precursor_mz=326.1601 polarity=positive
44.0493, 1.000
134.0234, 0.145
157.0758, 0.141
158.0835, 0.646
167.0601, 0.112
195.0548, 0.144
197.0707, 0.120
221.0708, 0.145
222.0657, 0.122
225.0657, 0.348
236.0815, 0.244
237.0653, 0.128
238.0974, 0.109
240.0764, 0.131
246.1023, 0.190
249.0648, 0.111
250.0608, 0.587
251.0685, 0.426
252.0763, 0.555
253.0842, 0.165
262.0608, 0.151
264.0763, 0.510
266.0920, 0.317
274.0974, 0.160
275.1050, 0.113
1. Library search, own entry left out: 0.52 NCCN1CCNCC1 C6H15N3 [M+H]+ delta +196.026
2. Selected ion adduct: [M+H]+
3. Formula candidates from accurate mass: C17H27NOS2 (-1.8 ppm), C9H20F5N5O2 (-2.7 ppm), C17H19N5O2 (-3.2 ppm), C10H24N5O5P (+4.1 ppm); 15 CHNOPSFCl formulas within 5 ppm
4. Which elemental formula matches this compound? C17H19N5O2
5. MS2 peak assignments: 250.0608 C14H8N3O2+; 158.0835 C10H10N2+; 44.0493 C2H6N+
6. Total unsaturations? 11
7. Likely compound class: Organoheterocyclic compounds > Isoquinolines and derivatives > Isoquinoline quinones
8. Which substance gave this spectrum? Pixantrone
9. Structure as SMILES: NCCNc1ccc(NCCN)c2c1C(=O)c1ccncc1C2=O
10. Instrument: Orbitrap ID-X
11. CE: 60% (normalized)
